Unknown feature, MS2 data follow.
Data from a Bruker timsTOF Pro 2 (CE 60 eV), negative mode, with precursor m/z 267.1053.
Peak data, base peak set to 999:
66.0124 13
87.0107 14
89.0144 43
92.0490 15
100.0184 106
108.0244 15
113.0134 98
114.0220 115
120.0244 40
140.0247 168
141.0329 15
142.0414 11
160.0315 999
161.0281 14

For [M-H]- the neutral molecule weighs 267.1053 + 1.0073 = 268.1126.
21 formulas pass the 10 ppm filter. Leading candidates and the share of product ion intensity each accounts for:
C15H13FN4 +0.6 ppm, 99%
C12H14F2N4O -3.7 ppm, 89%
C14H18ClFN2 -6.3 ppm, 84%
The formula C15H13FN4 best accounts for the observed fragments, at +0.6 ppm and RDBE 11.
Annotated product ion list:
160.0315 C8H3FN3-, loss of C7H9N
140.0247 C8H2N3-, loss of C7H10FN
Candidate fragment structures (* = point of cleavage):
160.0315 *Nc1ncnc2c(F)cccc12
140.0247 *Nc1ncnc2c(*)cccc12
Candidate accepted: Cc1cncc(CNc2ncnc3c(F)cccc23)c1, C15H13FN4.
